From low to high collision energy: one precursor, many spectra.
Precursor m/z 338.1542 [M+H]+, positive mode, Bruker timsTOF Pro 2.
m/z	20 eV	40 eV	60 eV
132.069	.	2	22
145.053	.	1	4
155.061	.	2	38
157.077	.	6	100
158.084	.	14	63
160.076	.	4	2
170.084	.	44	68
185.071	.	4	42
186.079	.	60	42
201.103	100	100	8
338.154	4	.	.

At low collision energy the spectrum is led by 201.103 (C12H13N2O+); at high energy, 157.077 (C10H9N2+) takes over.
Q: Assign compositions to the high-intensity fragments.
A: 201.103 C12H13N2O+, 186.079 C11H10N2O+, 185.071 C11H9N2O+, 158.084 C10H10N2+, 157.077 C10H9N2+, 155.061 C10H7N2+
Q: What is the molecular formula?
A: C16H23N3O3S
Q: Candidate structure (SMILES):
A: CCCCS(=O)(=O)NC(c1ccc(OC)cc1)c1nccn1C
